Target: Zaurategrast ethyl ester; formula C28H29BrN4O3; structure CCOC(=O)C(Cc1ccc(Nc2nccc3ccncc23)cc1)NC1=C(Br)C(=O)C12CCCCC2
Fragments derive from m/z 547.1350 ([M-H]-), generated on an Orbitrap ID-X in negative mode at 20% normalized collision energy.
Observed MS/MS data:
Dominant (30-100%): [78.9185 [Br-]]
Intermediate (5-30%): [234.1128 [C13H16NO3-]]
Minor (0-5%): [206.0815, 393.1719 [C25H21N4O-], 467.2080 [C28H27N4O3-], 547.1378 [C28H28BrN4O3-]]
